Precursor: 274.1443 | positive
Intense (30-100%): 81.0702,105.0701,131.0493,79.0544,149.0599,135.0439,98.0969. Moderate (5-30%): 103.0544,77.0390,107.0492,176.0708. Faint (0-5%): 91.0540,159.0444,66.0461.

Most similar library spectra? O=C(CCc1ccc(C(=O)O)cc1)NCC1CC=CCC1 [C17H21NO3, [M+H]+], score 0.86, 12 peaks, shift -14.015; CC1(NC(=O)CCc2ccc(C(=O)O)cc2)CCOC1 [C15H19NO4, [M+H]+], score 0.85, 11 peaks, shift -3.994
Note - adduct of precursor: [M+H]+
Formula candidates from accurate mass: C9H19N7OS (-0.6 ppm), C11H22F3NOS (-1.5 ppm), C16H19NO3 (+1.9 ppm), C11H20ClN5O (+5.1 ppm); 13 CHNOPSFCl formulas within 10 ppm
Which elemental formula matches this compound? C16H19NO3
Parent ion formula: C16H20NO3+
Main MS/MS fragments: 149.0599 C9H9O2+; 131.0493 C9H7O+; 105.0701 C8H9+; 81.0702 C6H9+; 79.0544 C6H7+
Sum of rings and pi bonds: 8
Inferred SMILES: O=C(CCc1ccc(C(=O)O)cc1)NCC1CC=CC1
Which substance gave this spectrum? 4-(2-{[(cyclopent-3-en-1-yl)methyl]carbamoyl}ethyl)benzoic acid
Instrument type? Bruker timsTOF Pro 2
Energy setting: 40 eV
CCS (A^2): 168.4
